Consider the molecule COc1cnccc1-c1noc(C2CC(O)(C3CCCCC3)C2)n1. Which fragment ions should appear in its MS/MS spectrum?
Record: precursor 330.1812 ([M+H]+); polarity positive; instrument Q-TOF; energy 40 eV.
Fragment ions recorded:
mz: [120.0449,121.0400,135.0560,136.0515,150.0667,151.0509,190.0618,204.0774,330.1821]
y: [7.8,11.4,5.1,5.0,8.1,57.8,4.9,100.0,57.1]
assignment: [null,"C6H5N2O+","C7H7N2O+","C6H6N3O+","C7H8N3O+","C7H7N2O2+","C9H8N3O2+","C10H10N3O2+","C18H24N3O3+"]
CCS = 192.3
